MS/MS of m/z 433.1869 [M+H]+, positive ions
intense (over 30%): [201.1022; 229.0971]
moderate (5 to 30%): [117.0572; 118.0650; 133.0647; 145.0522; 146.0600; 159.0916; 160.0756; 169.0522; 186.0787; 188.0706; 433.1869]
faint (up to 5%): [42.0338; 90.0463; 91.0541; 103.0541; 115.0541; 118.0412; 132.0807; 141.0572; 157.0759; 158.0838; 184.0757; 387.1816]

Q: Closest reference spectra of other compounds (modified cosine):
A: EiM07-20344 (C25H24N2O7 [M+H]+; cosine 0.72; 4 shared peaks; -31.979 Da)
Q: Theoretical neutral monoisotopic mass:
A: 432.1798
Q: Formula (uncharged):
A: C24H24N4O4
Q: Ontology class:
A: Carboxylic acids and derivatives
Q: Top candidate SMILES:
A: COc1ccc(-c2n[nH]c(C)c2CC(=O)NC(Cc2c[nH]c3ccccc23)C(=O)O)cc1
Q: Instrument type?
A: Orbitrap ID-X, MSn scans merged into one pseudo-MS2
Q: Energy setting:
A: merged NCE 20/30/40/60
